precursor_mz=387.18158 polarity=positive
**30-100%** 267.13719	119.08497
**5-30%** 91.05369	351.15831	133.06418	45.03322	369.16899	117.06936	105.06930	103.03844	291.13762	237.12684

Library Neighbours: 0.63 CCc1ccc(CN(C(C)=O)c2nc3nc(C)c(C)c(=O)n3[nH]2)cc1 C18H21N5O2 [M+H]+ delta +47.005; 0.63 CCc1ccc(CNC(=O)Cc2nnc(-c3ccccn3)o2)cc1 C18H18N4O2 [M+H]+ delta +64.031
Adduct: [M+H]+
Neutral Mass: 386.1729
Formula: C22H26O6
Class: Isocoumarans
Smiles: CCc1ccc(Cc2ccc3c(c2)C2(OC3)OC(CO)C(O)C(O)C2O)cc1
Name: Tofogliflozin
Instrument: Orbitrap ID-X
Collision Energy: NCE 15/20/60 merged
